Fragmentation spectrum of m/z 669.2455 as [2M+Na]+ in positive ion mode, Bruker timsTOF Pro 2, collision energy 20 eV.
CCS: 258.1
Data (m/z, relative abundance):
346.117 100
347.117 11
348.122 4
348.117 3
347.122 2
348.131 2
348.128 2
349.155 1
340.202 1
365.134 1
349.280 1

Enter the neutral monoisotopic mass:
323.1270
Suggest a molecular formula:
C18H17N3O3
